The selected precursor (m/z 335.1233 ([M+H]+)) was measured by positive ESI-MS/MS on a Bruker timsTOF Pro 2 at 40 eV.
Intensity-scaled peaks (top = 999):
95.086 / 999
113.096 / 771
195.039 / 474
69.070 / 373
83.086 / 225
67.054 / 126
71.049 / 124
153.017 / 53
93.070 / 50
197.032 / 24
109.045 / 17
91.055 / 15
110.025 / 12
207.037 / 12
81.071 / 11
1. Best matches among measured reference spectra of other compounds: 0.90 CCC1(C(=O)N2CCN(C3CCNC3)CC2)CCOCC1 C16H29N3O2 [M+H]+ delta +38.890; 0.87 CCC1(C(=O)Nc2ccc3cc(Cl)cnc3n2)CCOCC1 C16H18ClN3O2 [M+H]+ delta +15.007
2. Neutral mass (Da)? 334.1151
3. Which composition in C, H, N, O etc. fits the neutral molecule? C17H19FN2O2S
4. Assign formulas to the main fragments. 195.039 C9H8FN2S+, 113.096 C7H13O+, 95.086 C7H11+
5. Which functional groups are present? amide, benzene ring, thiazole, aryl fluoride
6. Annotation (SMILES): CCC1(C(=O)Nc2ncc(-c3cccc(F)c3)s2)CCOCC1
7. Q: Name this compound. 4-ethyl-N-[5-(3-fluorophenyl)-1,3-thiazol-2-yl]oxane-4-carboxamide
